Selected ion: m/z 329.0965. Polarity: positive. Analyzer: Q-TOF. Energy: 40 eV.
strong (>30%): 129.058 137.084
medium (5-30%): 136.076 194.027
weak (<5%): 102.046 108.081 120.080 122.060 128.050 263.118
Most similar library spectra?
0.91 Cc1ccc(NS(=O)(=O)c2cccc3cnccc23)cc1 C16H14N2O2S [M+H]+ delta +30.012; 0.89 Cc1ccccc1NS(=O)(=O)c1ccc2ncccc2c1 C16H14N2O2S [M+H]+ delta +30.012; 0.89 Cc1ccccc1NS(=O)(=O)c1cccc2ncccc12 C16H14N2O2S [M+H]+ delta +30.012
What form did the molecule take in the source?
[M+H]+
Molecular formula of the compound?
C17H16N2O3S
Identify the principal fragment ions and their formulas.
194.027 C9H8NO2S+, 137.084 C8H11NO+, 136.076 C8H10NO+, 129.058 C9H7N+, 122.060 C7H8NO+
Identify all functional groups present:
phenol; aniline nitrogen; sulfonamide; benzene ring; pyridine
Molecular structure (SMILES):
Cc1ccc(NS(=O)(=O)c2cccc3ncccc23)c(C)c1O
